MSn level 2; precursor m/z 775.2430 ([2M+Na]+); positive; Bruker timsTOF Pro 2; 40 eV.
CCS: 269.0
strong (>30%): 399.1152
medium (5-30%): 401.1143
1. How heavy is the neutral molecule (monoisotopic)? 376.1257
2. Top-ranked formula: C19H21FN2O3S
